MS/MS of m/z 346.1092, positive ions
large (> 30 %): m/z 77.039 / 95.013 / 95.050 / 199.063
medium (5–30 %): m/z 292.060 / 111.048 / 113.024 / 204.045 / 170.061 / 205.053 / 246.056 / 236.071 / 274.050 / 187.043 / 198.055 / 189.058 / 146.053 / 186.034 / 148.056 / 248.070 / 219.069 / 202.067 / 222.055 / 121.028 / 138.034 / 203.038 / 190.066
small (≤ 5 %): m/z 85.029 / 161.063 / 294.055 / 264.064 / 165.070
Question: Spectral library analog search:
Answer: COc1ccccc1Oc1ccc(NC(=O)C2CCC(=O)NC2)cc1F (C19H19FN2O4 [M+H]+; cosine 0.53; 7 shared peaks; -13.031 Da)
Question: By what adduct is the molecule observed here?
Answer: [M+H]+
Question: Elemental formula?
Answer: C18H16FNO5
Question: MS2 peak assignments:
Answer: 95.050 C6H7O+, 95.013 C5H3O2+, 77.039 C6H5+
Question: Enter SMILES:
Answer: COc1ccccc1Oc1ccc(NC(=O)C2(C(=O)O)CC2)cc1F
Question: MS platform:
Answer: Bruker timsTOF Pro 2
Question: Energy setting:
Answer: 60 eV
Question: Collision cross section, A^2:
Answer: 185.7
